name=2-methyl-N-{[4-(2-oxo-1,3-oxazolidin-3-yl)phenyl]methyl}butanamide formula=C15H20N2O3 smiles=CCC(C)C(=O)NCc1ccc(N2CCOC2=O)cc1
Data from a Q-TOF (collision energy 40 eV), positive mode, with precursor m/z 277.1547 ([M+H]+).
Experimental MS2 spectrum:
strong (>30%): 132.0814
medium (5-30%): 176.0721 117.0572
weak (<5%): 105.0679 90.0483 90.0439 79.0549
CCS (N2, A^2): 171.9
